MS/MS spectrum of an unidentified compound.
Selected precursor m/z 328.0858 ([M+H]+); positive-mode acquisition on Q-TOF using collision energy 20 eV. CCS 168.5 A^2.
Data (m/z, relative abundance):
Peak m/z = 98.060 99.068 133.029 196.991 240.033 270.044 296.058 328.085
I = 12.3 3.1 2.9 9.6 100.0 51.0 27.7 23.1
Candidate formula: C14H17NO6S. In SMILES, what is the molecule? COCC1CN(S(=O)(=O)c2ccc3c(c2)C(=O)OC3)CCO1.
